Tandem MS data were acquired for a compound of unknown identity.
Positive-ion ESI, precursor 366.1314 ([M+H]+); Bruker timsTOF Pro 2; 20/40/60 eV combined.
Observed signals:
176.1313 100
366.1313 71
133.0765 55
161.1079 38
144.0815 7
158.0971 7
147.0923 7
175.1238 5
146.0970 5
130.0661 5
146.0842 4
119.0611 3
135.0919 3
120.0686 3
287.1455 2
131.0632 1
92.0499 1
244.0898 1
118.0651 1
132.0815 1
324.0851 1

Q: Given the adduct [M+H]+, what is the neutral mass? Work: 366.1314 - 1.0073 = 365.1241 Da.
Elemental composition C17H23N3O2S2 (+2.6 ppm, RDBE 8), picked from 96 formulas within 10 ppm.
Annotated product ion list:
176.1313 C11H16N2+, loss of C6H8NO2S2
175.1238 C11H15N2+, loss of C6H9NO2S2
161.1079 C10H13N2+, loss of C7H11NO2S2
158.0971 C11H12N+, loss of C6H12N2O2S2
147.0923 C9H11N2+, loss of C8H13NO2S2
146.0970 C10H12N+, loss of C7H12N2O2S2
144.0815 C10H10N+, loss of C7H14N2O2S2
133.0765 C8H9N2+, loss of C9H15NO2S2
130.0661 C9H8N+, loss of C8H16N2O2S2
For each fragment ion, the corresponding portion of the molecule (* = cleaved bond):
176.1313 *N1c2ccccc2N(C)CCC1C
175.1238 *N1c2ccccc2N(C)CCC1C
158.0971 *c1ccccc1N(C)CCC(*)C
130.0661 *CCN(C)c1ccccc1*
Compound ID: 1-{[2-(methanesulfonylmethyl)-1,3-thiazol-4-yl]methyl}-2,5-dimethyl-2,3,4,5-tetrahydro-1H-1,5-benzodiazepine; molecular formula C17H23N3O2S2; SMILES CC1CCN(C)c2ccccc2N1Cc1csc(CS(C)(=O)=O)n1
